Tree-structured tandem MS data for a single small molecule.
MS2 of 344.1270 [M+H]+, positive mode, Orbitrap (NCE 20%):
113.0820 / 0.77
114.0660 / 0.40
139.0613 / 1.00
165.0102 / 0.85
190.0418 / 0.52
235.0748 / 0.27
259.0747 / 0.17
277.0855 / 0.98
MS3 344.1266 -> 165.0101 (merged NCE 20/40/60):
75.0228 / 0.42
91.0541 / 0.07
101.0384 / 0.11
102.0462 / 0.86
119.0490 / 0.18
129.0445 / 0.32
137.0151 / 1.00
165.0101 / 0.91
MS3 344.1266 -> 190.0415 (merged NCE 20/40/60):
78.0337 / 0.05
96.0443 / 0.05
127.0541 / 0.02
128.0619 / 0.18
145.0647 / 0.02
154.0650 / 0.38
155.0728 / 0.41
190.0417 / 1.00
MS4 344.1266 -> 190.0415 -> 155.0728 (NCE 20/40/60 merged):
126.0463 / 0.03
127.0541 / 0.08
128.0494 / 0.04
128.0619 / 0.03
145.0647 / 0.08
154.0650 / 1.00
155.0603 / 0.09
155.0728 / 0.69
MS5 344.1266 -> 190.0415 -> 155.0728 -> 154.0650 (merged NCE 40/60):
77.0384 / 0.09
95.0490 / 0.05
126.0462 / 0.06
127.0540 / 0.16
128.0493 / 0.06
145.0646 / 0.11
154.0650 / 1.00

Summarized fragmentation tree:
C17H19ClN5O+ -(C8H13N5)-> C9H6ClO+
C17H19ClN5O+ -(C6H10N4O)-> C11H9ClN+ -(Cl)-> C11H9N+ -(H)-> C11H8N+
Question: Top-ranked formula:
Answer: C17H18ClN5O
Question: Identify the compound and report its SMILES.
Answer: c1cc(C(CC(=O)NCc2ncn(C)n2)n2cccc2)ccc1Cl
